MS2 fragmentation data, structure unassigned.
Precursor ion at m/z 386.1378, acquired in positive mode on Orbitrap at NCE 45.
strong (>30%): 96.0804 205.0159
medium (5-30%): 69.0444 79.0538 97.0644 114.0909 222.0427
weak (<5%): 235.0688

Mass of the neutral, [M+H]+ basis: 386.1378 - 1.0073 = 385.1305 Da
Of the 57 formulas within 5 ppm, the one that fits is C19H20ClN5O2 (-0.1 ppm, RDBE 12).
Identify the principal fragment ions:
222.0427 C10H9ClN3O+, loss of C9H12N2O
205.0159 C10H6ClN2O+, loss of C9H15N3O
114.0909 C6H12NO+, loss of C13H9ClN4O
97.0644 C6H9O+, loss of C13H12ClN5O
96.0804 C6H10N+, loss of C13H11ClN4O2
79.0538 C6H7+, loss of C13H14ClN5O2
69.0444 C3H5N2+, loss of C16H16ClN3O2
The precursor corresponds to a C19H20ClN5O2 species with structure O=C(NC1CC(Cn2ccnc2)CC1O)c1cn[nH]c1-c1ccc(Cl)cc1.
